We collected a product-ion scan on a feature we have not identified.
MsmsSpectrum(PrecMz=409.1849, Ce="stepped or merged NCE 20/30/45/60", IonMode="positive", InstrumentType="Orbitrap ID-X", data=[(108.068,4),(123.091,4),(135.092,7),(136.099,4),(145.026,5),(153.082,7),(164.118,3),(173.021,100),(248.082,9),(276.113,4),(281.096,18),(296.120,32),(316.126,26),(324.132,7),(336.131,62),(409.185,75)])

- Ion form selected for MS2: [M+H]+
- Best-fit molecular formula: C20H23F3N4O2
- Inferred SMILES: CCC(=O)NCc1nc2c(n1CC)CN(C(=O)c1ccccc1C(F)(F)F)CC2
